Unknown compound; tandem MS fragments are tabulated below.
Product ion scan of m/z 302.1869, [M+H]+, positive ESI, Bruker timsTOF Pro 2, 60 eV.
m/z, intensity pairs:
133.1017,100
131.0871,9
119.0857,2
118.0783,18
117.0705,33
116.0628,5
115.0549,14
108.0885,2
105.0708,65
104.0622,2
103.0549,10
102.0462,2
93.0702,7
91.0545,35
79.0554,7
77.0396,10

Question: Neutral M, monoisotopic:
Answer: 301.1790
Question: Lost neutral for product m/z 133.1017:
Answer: C7H11N3O2
Question: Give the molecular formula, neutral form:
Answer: C17H23N3O2
Question: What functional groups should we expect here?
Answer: lactam, tertiary amine, benzene ring, piperazine
Question: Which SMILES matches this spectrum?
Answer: Cc1cc(C)c(CN2CCN3C(=O)C(=O)NCC3C2)cc1C
